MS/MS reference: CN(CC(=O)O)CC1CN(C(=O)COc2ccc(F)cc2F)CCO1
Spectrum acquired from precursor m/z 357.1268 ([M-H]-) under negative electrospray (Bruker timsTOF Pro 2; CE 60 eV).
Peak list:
abundant (30-100%):
129.016
less abundant (5-30%):
88.040; 89.003; 93.014; 111.025; 113.021; 136.021; 138.036; 166.031
low abundance (0-5%):
95.031; 109.009; 126.013
Ion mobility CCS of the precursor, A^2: 178.8
